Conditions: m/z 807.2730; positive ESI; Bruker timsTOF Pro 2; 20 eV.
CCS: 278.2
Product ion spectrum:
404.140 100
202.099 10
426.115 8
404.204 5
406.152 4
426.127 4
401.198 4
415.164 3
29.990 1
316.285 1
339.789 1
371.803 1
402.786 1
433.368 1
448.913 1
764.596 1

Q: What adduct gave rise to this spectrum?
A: [2M+H]+
Q: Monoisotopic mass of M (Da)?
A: 403.1332
Q: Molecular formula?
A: C23H18FN3O3
Q: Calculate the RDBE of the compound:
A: 16
